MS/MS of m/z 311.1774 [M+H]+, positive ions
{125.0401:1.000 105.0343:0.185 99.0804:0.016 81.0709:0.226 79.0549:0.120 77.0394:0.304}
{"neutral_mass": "310.1693", "formula": "C16H23FN2O3", "groups": "urea; benzene ring; aryl fluoride", "smiles": "CCOc1ccc(CNC(=O)NC2CCCOCC2)cc1F", "instrument": "Bruker timsTOF Pro 2", "collision_energy": "60 eV", "ccs": "174.1"}
